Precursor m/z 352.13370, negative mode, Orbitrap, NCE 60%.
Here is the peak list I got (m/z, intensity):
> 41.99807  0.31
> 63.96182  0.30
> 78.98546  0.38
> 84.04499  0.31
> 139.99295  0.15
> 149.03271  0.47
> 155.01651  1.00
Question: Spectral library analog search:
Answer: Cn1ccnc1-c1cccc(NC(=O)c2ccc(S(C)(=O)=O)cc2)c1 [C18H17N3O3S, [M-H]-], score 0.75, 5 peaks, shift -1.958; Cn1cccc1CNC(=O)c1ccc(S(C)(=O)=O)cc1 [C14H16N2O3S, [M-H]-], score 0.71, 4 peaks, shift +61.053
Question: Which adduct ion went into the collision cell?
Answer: [M-H]-
Question: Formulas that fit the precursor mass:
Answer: C16H23N3O4S (+0.1 ppm), C14H25FNO6P (+1.8 ppm), C17H24FN3S2 (+4.0 ppm); 32 CHNOPSFCl formulas within 5 ppm
Question: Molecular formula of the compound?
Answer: C16H23N3O4S
Question: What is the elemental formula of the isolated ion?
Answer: C16H22N3O4S-
Question: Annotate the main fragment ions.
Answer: 155.01651 C7H7O2S-, 84.04499 C4H6NO-, 78.98546 CH3O2S-, 63.96182 O2S-, 41.99807 CNO-
Question: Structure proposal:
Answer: CC(CN1CCCC1=O)NC(=O)NCc1ccc(S(C)(=O)=O)cc1
